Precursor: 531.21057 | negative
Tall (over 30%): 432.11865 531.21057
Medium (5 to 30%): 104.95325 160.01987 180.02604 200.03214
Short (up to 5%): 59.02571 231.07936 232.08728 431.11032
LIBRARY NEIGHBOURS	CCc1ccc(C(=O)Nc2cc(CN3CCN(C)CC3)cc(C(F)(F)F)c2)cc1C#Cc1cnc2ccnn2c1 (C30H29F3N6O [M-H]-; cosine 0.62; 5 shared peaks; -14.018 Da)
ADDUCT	[M-H]-
FORMULA	C29H27F3N6O
CLASS	Benzenoids > Benzene and substituted derivatives > Anilides
SMILES	Cc1ccc(C(=O)Nc2ccc(CN3CCN(C)CC3)c(C(F)(F)F)c2)cc1C#Cc1cnc2ccnn2c1
INSTRUMENT	Orbitrap ID-X
COLLISION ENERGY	NCE 20/60 merged
